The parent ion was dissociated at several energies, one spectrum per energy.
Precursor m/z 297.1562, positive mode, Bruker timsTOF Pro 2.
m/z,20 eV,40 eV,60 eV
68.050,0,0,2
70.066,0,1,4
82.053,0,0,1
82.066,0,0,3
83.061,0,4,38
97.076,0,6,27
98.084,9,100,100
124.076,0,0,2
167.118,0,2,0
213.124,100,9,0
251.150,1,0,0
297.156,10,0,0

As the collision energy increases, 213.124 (C10H17N2O3+) gives way to 98.084 (C5H10N2+) as the dominant ion.
{"adduct": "[M+H]+", "fragments": "213.124 C10H17N2O3+, 98.084 C5H10N2+, 97.076 C5H9N2+, 83.061 C4H7N2+", "formula": "C13H20N4O4", "smiles": "Cc1noc(CN2CCN(C3(C(=O)O)CCOC3)CC2)n1"}
